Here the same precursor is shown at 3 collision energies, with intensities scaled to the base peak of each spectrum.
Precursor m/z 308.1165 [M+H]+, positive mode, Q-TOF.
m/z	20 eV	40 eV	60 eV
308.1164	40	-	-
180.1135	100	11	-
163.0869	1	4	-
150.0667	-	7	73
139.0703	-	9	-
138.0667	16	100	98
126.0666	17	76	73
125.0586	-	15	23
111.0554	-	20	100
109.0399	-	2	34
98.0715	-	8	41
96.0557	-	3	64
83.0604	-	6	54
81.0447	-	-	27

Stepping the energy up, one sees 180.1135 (C9H14N3O+) lose its lead to 111.0554 (C5H7N2O+).
formula	C15H18ClN3O2
smiles	CCC(CNc1nccn(C)c1=O)Oc1ccccc1Cl
